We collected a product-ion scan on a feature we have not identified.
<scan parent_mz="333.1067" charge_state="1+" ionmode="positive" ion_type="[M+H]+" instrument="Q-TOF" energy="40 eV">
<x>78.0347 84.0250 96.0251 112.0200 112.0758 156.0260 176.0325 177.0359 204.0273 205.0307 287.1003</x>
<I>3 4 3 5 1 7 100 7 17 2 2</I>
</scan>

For [M+H]+ the neutral molecule weighs 333.1067 - 1.0073 = 332.0994.
Candidates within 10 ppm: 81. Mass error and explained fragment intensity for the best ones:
C8H19F2N6O2PS -0.5 ppm, 95%
C14H15F3N2O4 +3.1 ppm, 100%
C10H20ClF2N4O2P +4.1 ppm, 95%
C10H14F2N8OS +4.5 ppm, 99%
Result: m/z 287.1003 explained (C13H14F3N2O2+, C14H15F3N2O4); not explained (C10H14F2N8OS).
C14H15F3N2O4 explains the most fragment signal, so it is taken as the formula (+3.1 ppm, 7 rings plus double bonds).
Fragment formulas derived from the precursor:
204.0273 C8H5F3NO2+, loss of C6H11NO2
176.0325 C7H5F3NO+, loss of C7H11NO3
156.0260 C7H4F2NO+, loss of C7H12FNO3
Fragment-to-structure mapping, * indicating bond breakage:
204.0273 *C(=O)c1ncccc1OCC(F)(F)F
176.0325 *c1ncccc1OCC(F)(F)F
It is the C14H15F3N2O4 compound drawn as c1(C(=O)N2CCC(C(=O)O)CC2)ncccc1OCC(F)(F)F.
